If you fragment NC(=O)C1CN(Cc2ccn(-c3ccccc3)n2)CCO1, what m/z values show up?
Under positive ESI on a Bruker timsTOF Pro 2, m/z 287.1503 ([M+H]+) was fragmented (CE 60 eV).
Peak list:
Abundant (>30%)	77.0391,103.0547,116.0498,117.0577,130.0654,157.0763
Less abundant (5-30%)	89.0390,90.0466,104.0515,128.0498,155.0610,156.0682
